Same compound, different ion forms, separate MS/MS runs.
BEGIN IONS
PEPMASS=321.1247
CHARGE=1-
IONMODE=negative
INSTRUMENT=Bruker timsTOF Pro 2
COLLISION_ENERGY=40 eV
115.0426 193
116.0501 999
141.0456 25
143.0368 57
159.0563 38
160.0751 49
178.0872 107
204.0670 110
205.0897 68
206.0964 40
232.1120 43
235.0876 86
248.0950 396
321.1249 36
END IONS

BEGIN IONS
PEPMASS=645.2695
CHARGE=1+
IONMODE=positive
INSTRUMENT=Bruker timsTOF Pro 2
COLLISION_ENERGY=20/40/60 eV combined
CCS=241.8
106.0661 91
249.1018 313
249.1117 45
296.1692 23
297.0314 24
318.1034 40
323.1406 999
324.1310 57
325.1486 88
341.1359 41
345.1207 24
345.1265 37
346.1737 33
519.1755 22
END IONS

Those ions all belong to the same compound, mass 322.1320 from 321.1247 as [M-H]-, 322.1311 from 645.2695 as [2M+H]+.
Q: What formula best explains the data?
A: C19H18N2O3
Q: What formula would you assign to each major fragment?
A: from the [2M+H]+ precursor, 323.1406 C19H19N2O3+; 249.1018 C16H13N2O+; 106.0661 C7H8N+
Q: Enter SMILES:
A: CC(Cc1ccc(NC(=O)c2cc3ccccc3[nH]2)cc1)C(=O)O
